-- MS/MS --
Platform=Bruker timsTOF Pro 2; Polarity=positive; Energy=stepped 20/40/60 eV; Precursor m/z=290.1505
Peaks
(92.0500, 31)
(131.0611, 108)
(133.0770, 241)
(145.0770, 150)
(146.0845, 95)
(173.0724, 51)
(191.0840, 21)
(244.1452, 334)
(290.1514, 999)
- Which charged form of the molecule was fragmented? [M+H]+
- Elemental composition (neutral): C15H19N3O3
- Best-matching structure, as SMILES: Cc1nc2ccccc2n1CC(=O)NC(C(=O)O)C(C)C
- Assigned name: (2R)-3-methyl-2-[2-(2-methyl-1H-1,3-benzodiazol-1-yl)acetamido]butanoic acid
